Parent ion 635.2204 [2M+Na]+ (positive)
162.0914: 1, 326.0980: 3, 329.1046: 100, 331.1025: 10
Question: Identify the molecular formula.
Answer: C14H18N4O2S
Question: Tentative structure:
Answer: CC(=O)NC1(c2noc(-c3scnc3C)n2)CCCCC1
Question: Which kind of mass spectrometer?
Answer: Bruker timsTOF Pro 2
Question: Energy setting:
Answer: 40 eV
Question: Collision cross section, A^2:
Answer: 245.6
